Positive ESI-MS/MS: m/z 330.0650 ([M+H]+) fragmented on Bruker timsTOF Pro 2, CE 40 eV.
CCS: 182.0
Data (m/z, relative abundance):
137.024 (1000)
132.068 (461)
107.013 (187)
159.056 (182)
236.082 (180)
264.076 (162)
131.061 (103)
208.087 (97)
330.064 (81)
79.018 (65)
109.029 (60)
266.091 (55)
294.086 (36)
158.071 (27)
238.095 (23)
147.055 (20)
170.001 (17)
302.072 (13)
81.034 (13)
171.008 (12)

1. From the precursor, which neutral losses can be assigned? ClH (hydrogen chloride) to 294.086
2. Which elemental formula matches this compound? C16H12ClN3O3
3. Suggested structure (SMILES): Cn1cnc2cc(C(=O)Nc3cc4c(cc3Cl)OCO4)ccc21
